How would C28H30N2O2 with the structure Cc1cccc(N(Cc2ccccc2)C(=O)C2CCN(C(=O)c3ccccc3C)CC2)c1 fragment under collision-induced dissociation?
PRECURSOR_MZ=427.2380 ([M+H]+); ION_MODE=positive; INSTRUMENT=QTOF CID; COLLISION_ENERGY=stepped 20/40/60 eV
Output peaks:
> 30 % | 427.2386 [C28H31N2O2+], 119.0497 [C8H7O+], 91.0545 [C7H7+]
5–30 % | 230.1183 [C14H16NO2+]
≤ 5 % | 198.1284 [C14H16N+]
Ion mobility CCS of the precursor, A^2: 210.4
